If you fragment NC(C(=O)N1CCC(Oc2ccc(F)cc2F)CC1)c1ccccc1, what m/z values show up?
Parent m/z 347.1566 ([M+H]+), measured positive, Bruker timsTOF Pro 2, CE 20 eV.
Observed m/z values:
Dominant, over 30% at m/z 302.136 [C18H18F2NO+].
Intermediate, 5 to 30% at m/z 347.157 [C19H21F2N2O2+]; 214.105 [C11H14F2NO+]; 106.066; 330.131 [C19H18F2NO2+].
Minor, up to 5% at m/z 212.089 [C11H12F2NO+].
Collision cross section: 181.6
